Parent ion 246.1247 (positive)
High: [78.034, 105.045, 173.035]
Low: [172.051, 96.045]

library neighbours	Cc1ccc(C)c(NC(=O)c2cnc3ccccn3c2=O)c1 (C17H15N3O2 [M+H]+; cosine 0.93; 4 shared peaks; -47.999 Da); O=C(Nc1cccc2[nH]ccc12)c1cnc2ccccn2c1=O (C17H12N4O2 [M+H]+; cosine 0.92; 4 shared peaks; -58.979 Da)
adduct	[M+H]+
neutral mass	245.1164
formula	C13H15N3O2
fragments	173.035 C9H5N2O2+
groups	amide, pyridine, pyrimidine
smiles	CCC(C)NC(=O)c1cnc2ccccn2c1=O
name	N-(butan-2-yl)-4-oxo-4H-pyrido[1,2-a]pyrimidine-3-carboxamide
instrument	Bruker timsTOF Pro 2
collision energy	40 eV
